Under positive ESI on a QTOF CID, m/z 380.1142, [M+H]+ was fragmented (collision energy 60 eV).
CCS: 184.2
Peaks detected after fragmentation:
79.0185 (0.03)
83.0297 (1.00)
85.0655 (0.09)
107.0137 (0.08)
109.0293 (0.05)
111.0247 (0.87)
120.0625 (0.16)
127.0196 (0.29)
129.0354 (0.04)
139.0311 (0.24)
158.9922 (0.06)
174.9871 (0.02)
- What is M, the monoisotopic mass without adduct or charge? 379.1065
- Identify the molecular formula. C16H20F3NO4S
- Predicted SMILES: O=S(=O)(c1ccc(OC2CCOCC2)c(F)c1)N(CC(F)F)C1CC1
